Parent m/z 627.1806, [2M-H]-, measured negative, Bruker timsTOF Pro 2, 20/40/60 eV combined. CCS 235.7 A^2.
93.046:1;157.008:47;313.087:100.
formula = C13H18N2O5S
fragments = 157.008 C5H5N2O2S-
smiles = O=C(O)C(CNS(=O)(=O)c1cccnc1)C1CCOCC1
